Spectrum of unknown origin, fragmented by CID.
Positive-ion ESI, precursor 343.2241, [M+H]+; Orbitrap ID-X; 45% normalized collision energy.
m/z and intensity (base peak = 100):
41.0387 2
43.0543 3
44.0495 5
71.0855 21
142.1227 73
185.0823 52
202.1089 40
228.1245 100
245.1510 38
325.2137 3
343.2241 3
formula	C18H26N6O
smiles	CCC(CC)C(=O)NCCNc1ccc(Nc2cccc(C)n2)nn1
